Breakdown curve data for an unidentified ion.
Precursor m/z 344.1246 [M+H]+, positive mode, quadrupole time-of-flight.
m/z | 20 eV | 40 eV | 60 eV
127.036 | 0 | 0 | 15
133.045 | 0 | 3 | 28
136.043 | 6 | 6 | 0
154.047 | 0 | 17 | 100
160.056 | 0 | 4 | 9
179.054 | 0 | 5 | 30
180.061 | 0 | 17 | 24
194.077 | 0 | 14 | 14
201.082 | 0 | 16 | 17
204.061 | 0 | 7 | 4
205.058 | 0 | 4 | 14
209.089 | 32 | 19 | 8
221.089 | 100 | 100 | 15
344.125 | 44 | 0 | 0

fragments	221.089 C12H11F2N2+, 209.089 C11H11F2N2+, 205.058 C11H7F2N2+, 201.082 C12H10FN2+
formula	C15H19F2N3O2S
smiles	Cc1nn(-c2ccc(F)cc2F)c(C)c1CNCCS(C)(=O)=O
